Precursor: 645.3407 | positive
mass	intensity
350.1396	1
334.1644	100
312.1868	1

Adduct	[2M+Na]+
Neutral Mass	311.1746
Formula	C17H21N5O
Fragments	334.1644 C17H21N5NaO+
Instrument	Bruker timsTOF Pro 2
Collision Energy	20 eV
Ccs	240.9
